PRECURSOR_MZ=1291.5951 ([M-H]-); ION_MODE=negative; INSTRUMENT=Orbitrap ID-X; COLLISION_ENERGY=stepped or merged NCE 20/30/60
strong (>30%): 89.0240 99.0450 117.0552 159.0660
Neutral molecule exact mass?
1292.6037
Elemental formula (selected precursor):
C61H95O29-
Q: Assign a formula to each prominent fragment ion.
159.0660 C7H11O4-; 117.0552 C5H9O3-; 99.0450 C5H7O2-; 89.0240 C3H5O3-
Fragment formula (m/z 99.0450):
C5H7O2-
To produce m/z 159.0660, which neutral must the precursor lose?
C54H84O25
Predicted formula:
C61H96O29
What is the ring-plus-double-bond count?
14
Chemical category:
Prenol lipids / Terpene glycosides
Functional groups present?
carboxylic acid; ester; alcohol; glycoside
SMILES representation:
CCC(C)(OC(C)=O)C(=O)OC1C(OC(C)=O)C2(CO)C(CC1(C)C)C1=CCC3C4(C)CCC(OC5OC(C(=O)O)C(O)C(OC6OCC(O)C(OC7OCC(O)C(O)C7O)C6O)C5OC5OC(CO)C(O)C(O)C5O)C(C)(C)C4CCC3(C)C1(C)C(O)C2O
